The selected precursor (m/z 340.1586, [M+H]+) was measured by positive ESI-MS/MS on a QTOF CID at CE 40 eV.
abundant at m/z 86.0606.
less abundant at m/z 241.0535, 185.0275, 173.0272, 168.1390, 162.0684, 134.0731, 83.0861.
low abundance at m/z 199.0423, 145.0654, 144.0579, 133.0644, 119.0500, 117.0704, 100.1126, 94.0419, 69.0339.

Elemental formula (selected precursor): C17H26NO4S+. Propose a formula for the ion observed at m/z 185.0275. C8H9O3S+. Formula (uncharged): C17H25NO4S. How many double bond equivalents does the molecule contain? 6. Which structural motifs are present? amide, benzene ring. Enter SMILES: CS(=O)(=O)c1ccc(OCCCC(=O)NC2CCCCC2)cc1.
